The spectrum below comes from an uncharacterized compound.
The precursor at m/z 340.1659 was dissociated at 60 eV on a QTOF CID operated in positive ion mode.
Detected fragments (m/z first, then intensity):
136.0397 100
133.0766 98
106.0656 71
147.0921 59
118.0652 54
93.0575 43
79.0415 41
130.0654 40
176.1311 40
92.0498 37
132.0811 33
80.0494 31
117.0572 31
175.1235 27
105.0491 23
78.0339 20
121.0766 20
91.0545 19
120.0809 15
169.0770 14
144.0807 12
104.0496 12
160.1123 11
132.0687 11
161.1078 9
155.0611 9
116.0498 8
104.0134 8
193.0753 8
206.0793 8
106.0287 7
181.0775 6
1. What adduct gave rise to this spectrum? [M+H]+
2. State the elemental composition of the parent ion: C19H22N3O3+
3. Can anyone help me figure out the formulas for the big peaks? 147.0921 C9H11N2+, 136.0397 C7H6NO2+, 133.0766 C8H9N2+, 118.0652 C8H8N+, 106.0656 C7H8N+
4. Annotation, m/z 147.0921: C9H11N2+
5. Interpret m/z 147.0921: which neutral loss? C10H11NO3
6. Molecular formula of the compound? C19H21N3O3
7. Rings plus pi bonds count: 11
8. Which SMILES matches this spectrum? COC(=O)c1cccc(C(=O)N2CCCCCC2c2ccncc2)n1
